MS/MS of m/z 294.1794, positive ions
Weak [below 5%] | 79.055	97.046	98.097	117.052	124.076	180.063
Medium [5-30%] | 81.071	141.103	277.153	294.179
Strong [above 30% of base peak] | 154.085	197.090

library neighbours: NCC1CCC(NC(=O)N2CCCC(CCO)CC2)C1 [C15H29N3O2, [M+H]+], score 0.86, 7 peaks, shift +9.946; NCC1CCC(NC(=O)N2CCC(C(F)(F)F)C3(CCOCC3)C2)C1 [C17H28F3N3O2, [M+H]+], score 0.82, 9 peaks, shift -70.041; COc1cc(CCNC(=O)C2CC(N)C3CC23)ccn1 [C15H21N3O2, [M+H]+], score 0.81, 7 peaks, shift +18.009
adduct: [M+H]+
neutral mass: 293.1715
candidate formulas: C15H26ClF2N (-0.2 ppm), C13H22F3N3O (+2.1 ppm), C11H19N9O (+3.0 ppm), C11H27N5S2 (+4.6 ppm), C6H19F4N9 (+7.4 ppm); 14 CHNOPSFCl formulas within 10 ppm
formula: C13H22F3N3O
fragments: 277.153 C13H20F3N2O+; 197.090 C7H12F3N2O+; 154.085 C6H11F3N+; 141.103 C7H13N2O+; 81.071 C6H9+
groups: primary amine, urea, trifluoromethyl
smiles: CC1(CC(F)(F)F)CN(C(=O)NC2CCC(CN)C2)C1
name: N-[3-(aminomethyl)cyclopentyl]-3-methyl-3-(2,2,2-trifluoroethyl)azetidine-1-carboxamide
instrument: Bruker timsTOF Pro 2
collision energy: 20/40/60 eV combined
ccs: 172.6
